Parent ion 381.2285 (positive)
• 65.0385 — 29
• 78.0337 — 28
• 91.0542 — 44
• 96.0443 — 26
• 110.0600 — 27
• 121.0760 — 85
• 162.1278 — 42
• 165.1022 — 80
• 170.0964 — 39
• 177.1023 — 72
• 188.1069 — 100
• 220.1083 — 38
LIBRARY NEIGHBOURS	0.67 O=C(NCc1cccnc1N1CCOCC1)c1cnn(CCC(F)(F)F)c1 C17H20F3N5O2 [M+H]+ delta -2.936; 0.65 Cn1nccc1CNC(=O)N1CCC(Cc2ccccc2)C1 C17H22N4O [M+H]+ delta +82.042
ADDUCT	[M+H]+
FORMULA	C22H28N4O2
FRAGMENTS	188.1069 C12H14NO+, 177.1023 C10H13N2O+, 165.1022 C9H13N2O+, 121.0760 C7H9N2+, 91.0542 C7H7+
RDBE	11
SMILES	O=C(NCc1cccnc1N1CCOCC1)N1CCCC1Cc1ccccc1
INSTRUMENT	Orbitrap ID-X, MSn scans merged into one pseudo-MS2
COLLISION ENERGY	NCE 20/30/40/60 merged
